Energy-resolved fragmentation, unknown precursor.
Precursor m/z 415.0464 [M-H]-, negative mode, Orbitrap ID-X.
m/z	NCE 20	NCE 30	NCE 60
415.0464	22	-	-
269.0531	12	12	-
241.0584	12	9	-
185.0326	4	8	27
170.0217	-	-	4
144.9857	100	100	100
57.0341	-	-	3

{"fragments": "185.0326 C8H4F3N2-; 144.9857 C6H3ClFO-", "formula": "C18H13ClF4N2O3", "smiles": "c1(C#N)ccc(NC(=O)C(C)(O)COc2ccc(Cl)c(F)c2)cc1C(F)(F)F", "name": "S-23"}
